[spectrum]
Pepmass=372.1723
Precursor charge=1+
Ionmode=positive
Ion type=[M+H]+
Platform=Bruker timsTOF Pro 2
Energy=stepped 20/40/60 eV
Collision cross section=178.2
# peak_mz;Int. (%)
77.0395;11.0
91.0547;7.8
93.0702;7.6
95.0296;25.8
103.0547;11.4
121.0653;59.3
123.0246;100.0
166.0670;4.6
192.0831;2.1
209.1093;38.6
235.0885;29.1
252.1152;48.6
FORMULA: C20H22FN3O3
GROUPS: amide, phenol, urea, benzene ring, piperazine, aryl fluoride
SMILES: CC(NC(=O)N1CCN(C(=O)c2cccc(F)c2)CC1)c1cccc(O)c1
